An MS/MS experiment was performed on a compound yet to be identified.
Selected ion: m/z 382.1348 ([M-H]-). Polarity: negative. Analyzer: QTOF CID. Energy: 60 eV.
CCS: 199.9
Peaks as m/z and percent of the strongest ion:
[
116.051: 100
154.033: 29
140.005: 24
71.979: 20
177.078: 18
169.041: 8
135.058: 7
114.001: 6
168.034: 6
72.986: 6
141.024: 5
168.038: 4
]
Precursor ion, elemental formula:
C19H20N5O2S-
Formula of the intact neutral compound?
C19H21N5O2S
In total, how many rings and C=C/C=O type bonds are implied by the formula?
12
Top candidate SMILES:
C1c2ccccc2CN1C(=O)C(C)Nc1nn2c(=O)cc(CCC)nc2s1
